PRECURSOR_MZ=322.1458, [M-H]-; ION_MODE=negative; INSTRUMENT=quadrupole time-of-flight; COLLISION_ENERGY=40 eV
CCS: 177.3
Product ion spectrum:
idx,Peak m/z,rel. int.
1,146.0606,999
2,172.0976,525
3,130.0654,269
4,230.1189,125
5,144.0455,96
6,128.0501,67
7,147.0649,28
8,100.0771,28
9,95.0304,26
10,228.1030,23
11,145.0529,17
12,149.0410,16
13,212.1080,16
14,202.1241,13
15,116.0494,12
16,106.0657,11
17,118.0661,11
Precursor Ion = C17H21FNO4-
Formula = C17H22FNO4
Smiles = O=C(O)CCN(CC1CCCO1)C(=O)CCc1ccccc1F
